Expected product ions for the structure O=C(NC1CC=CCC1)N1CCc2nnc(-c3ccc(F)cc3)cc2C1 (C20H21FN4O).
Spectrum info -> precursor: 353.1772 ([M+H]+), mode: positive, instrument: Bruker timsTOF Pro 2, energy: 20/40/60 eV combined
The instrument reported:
strong, >30%: [228.093,353.177]
medium, 5-30%: [201.082,227.086,230.108,256.088]
weak, <5%: [107.061,133.045,161.063,187.067,202.089,213.082,226.078,272.107]
